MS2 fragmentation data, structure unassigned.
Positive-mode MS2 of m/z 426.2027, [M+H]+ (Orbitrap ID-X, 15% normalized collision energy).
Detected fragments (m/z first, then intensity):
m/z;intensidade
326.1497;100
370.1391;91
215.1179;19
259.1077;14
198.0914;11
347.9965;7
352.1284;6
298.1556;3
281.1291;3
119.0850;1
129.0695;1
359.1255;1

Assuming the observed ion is [M+H]+, M is 426.2027 - 1.0073 = 425.1954 Da.
My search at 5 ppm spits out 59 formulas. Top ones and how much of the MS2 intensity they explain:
C23H27N3O5 +0.8 ppm, 96%
C11H27F4N9O2S +2.3 ppm, 95%
C17H28N7O4P +3.3 ppm, 95%
Best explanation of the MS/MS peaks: C23H27N3O5 (+0.8 ppm, RDBE 12).
Consistent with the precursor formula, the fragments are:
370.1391 C19H20N3O5+, loss of butene (C4H8)
352.1284 C19H18N3O4+, loss of C4H10O
326.1497 C18H20N3O3+, loss of a Boc group, as isobutene + CO2 (C5H8O2)
298.1556 C17H20N3O2+, loss of C6H8O3
259.1077 C14H15N2O3+, loss of C9H13NO2
215.1179 C13H15N2O+, loss of C10H13NO4
198.0914 C13H12NO+, loss of C10H16N2O4
These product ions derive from CC(C)(C)OC(=O)NCCCC#Cc1cccc2c1CN(C1CCC(=O)NC1=O)C2=O, molecular formula C23H27N3O5.
Note: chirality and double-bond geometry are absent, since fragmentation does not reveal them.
